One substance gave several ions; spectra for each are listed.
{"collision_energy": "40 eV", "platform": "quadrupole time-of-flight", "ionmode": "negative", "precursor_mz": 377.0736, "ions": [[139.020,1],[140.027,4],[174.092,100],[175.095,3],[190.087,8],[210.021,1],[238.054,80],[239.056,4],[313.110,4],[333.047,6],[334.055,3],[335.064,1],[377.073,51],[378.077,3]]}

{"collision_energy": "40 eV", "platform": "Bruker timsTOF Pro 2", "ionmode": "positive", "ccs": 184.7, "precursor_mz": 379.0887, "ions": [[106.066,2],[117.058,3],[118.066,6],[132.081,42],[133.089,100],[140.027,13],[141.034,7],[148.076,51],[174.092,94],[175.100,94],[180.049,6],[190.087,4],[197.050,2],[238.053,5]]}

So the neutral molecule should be 378.0809 from 377.0736 as [M-H]-; 378.0814 from 379.0887 as [M+H]+.
{"formula": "C18H19ClN2O3S", "fragments": "from the [M-H]- precursor, 333.047 C16H14ClN2O2S-, 238.054 C11H12NO3S-, 174.092 C11H12NO-, 140.027 C7H7ClN-", "smiles": "CC(=O)N1CCCc2cc(S(=O)(=O)Nc3cccc(Cl)c3C)ccc21", "name": "1-acetyl-N-(3-chloro-2-methylphenyl)-1,2,3,4-tetrahydroquinoline-6-sulfonamide"}
